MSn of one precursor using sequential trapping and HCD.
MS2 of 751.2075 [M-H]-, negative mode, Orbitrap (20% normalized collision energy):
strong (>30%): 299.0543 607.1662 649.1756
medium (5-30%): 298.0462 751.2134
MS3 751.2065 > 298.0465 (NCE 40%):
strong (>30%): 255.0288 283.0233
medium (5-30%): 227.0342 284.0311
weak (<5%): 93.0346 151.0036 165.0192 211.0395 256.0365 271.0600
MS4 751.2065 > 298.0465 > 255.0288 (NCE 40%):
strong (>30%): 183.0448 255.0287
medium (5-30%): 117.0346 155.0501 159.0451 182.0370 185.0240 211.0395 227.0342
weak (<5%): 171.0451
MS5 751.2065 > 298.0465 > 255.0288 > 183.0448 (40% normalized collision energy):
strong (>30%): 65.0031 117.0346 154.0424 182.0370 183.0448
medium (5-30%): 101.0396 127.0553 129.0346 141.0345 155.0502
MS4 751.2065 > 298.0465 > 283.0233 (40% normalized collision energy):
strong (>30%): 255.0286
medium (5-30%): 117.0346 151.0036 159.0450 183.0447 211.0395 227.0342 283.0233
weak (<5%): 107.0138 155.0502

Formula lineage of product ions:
C34H39O19- -(C18H29O13)-> C16H10O6- -(C2H3O)-> C14H7O5-
C34H39O19- -(C18H29O13)-> C16H10O6- -(CH3)-> C15H7O6-
Which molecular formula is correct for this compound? C34H40O19. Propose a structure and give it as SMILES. COc1cc(O)c2c(=O)c(OC3OC(COC(=O)CC(C)(O)CC(=O)O)C(OC4OC(C)C(O)C(O)C4O)C(O)C3O)c(-c3ccc(O)cc3)oc2c1.
